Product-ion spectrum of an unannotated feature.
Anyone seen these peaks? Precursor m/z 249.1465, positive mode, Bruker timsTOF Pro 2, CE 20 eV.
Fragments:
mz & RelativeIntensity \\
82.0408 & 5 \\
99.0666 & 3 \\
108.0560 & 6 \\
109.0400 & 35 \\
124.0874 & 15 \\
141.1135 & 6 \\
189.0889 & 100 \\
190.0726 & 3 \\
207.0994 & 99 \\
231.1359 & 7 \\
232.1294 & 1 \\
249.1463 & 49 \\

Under [M+H]+, neutral M equals 249.1465 - 1.0073 = 248.1392 Da.
11 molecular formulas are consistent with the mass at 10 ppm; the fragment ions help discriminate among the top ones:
C13H19F3O +1.7 ppm, 73%
C8H17FN6O2 -1.9 ppm, 9%
C11H16N6O +2.7 ppm, 98%
C11H24N2S2 +4.6 ppm, 36%
C6H16F4N6 +7.9 ppm, 36%
Peak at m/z 109.0400: consistent with C5H5N2O+ from C11H16N6O, impossible for C13H19F3O.
Taking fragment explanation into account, C11H16N6O ranks highest (+2.7 ppm; RDBE 7).
What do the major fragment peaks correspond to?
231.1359 C11H15N6+, loss of water (H2O)
207.0994 C8H11N6O+, loss of propene (C3H6)
189.0889 C8H9N6+, loss of C3H8O
141.1135 C6H13N4+, loss of C5H4N2O
124.0874 C6H10N3+, loss of C5H7N3O
109.0400 C5H5N2O+, loss of C6H12N4
108.0560 C5H6N3+, loss of C6H11N3O
99.0666 C3H7N4+, loss of C8H10N2O
82.0408 C3H4N3+, loss of C8H13N3O
Likely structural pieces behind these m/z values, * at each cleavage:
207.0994 *n1ncnc1CNC(=O)c1cc(C)n[nH]1
141.1135 *NCc1ncnn1C(C)C
124.0874 *Cc1ncnn1C(C)C
109.0400 *C(=O)c1cc(C)n[nH]1
Which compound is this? 3-methyl-N-{[1-(propan-2-yl)-1H-1,2,4-triazol-5-yl]methyl}-1H-pyrazole-5-carboxamide, C11H16N6O, SMILES Cc1cc(C(=O)NCc2ncnn2C(C)C)[nH]n1.
Caveat: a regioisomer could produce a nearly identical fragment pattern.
